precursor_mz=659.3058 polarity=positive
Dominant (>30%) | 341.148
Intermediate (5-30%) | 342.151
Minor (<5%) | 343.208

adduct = [2M+Na]+
formula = C17H22N2O4
instrument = Bruker timsTOF Pro 2
collision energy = 40 eV
ccs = 242.9
